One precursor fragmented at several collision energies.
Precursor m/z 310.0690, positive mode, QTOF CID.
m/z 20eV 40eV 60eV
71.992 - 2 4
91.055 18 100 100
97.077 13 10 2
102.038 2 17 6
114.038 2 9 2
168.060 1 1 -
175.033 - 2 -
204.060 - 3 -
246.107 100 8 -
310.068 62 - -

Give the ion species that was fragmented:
[M+H]+
Which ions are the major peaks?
91.055 C7H7+
Empirical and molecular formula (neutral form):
C13H15N3O2S2
What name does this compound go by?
2-phenylmethanesulfonyl-5-(pyrrolidin-1-yl)-1,3,4-thiadiazole
Output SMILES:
O=S(=O)(Cc1ccccc1)c1nnc(N2CCCC2)s1
